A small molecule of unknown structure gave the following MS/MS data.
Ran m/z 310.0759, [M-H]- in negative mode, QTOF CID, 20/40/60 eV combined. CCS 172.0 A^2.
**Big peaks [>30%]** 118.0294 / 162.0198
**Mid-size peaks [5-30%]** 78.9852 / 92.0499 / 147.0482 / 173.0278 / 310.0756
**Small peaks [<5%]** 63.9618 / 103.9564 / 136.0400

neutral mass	311.0827
precursor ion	C14H16NO5S-
fragments	173.0278 C7H9O3S-; 162.0198 C8H4NO3-; 147.0482 C6H11O2S-; 118.0294 C7H4NO-; 78.9852 CH3O2S-
formula	C14H17NO5S
rdbe	7
groups	carboxylic acid, amide, sulfone, benzene ring
smiles	O=S(=O)(CC(=O)Nc1ccc(C(=O)O)cc1)C1CCCC1
